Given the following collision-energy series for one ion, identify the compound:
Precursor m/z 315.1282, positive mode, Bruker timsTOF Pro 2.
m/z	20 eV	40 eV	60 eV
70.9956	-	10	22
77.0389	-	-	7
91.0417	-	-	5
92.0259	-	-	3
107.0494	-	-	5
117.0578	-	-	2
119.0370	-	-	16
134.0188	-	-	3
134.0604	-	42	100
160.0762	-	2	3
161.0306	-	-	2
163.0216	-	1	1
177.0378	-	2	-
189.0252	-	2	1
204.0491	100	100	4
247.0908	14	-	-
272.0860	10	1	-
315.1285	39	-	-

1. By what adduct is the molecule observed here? [M+H]+
2. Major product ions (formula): 247.0908 C13H15N2OS+, 204.0491 C11H10NOS+
3. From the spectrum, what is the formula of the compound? C16H18N4OS
4. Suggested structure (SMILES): c1(-c2cccc(OC)c2)nc(CNCCn2cccn2)cs1
